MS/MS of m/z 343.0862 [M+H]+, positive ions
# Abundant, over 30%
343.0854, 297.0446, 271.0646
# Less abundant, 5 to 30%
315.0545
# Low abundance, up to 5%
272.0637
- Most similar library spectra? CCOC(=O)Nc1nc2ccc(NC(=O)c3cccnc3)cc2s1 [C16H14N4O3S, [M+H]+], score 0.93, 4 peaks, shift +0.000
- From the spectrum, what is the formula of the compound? C16H14N4O3S
- Can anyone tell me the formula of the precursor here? C16H15N4O3S+
- Moieties: amide, carbamate, benzene ring, pyridine, thiazole
- Propose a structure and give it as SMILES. CCOC(=O)Nc1nc2ccc(NC(=O)c3ccncc3)cc2s1
- Instrument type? Bruker timsTOF Pro 2
- Which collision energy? 20 eV
- CCS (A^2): 187.8
